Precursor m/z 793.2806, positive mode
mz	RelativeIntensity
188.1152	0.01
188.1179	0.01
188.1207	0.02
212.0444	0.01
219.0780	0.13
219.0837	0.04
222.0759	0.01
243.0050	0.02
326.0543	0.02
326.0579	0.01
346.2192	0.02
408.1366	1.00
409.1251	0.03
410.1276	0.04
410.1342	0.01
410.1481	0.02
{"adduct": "[2M+Na]+", "formula": "C20H23N3O3S", "rdbe": "11", "smiles": "C1CCCCC1n1c(C)nnc1SCc1cc(=O)oc2c(C)c(O)ccc12", "instrument": "Bruker timsTOF Pro 2", "collision_energy": "60 eV", "ccs": "277.5"}
